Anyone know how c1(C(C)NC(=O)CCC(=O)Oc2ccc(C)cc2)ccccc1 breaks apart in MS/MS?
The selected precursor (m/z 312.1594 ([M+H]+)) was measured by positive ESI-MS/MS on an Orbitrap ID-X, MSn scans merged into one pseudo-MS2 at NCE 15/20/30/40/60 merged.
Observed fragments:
mz,intensity
44.0131,632
51.0229,208
55.0178,97
72.0442,552
77.0385,213
79.0541,148
82.0286,41
91.0541,35
95.0490,136
100.0391,979
103.0541,96
105.0697,999
132.0442,107
146.0599,49
165.0545,46
174.0914,41
191.0702,113
204.1019,120
208.0969,74
312.1598,115
